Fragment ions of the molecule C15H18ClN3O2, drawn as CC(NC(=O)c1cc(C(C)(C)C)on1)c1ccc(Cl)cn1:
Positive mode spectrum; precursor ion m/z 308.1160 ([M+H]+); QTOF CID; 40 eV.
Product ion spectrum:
mz:104.0499 abundance:6 ion:C7H6N+
mz:111.9953 abundance:6 ion:C5H3ClN+
mz:140.0268 abundance:100 ion:C7H7ClN+
mz:152.0710 abundance:13 ion:C8H10NO2+
Ion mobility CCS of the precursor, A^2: 178.4
